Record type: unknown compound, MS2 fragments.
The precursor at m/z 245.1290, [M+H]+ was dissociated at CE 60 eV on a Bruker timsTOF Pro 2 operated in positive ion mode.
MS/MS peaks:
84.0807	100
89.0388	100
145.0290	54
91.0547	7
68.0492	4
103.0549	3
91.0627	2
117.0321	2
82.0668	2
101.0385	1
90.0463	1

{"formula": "C14H16N2O2", "smiles": "O=C(NC1CCCNC1)c1cc2ccccc2o1"}
